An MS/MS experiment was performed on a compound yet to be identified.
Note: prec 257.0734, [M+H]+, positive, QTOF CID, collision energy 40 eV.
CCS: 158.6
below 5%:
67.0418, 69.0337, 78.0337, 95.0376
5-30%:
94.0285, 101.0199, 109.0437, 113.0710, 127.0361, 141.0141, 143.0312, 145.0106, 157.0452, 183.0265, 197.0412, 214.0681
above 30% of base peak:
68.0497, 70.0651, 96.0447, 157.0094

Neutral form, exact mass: 256.0659. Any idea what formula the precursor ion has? C11H11F2N2O3+. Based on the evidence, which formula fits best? C11H10F2N2O3. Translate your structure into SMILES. NC(=O)N1CC2Oc3c(F)ccc(F)c3OC2C1. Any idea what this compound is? (3R,7S)-10,13-difluoro-2,8-dioxa-5-azatricyclo[7.4.0.0,3,7]trideca-1(13),9,11-triene-5-carboxamide.
